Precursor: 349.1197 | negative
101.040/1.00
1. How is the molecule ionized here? [M-H]-
2. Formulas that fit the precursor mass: C20H24ClFS (-0.4 ppm), C20H18N2O4 (+0.9 ppm), C12H22F4N2O3S (-5.0 ppm), C12H19FN4O7 (+9.1 ppm); 88 CHNOPSFCl formulas within 10 ppm
3. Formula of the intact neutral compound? C20H18N2O4
4. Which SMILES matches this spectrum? CCNC(=O)c1cccc(CNC(=O)c2cc3ccccc3c(=O)o2)c1
5. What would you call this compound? N-{[3-(ethylcarbamoyl)phenyl]methyl}-1-oxo-1H-isochromene-3-carboxamide
6. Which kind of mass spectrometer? Bruker timsTOF Pro 2
7. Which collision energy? 60 eV
8. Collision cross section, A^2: 189.0
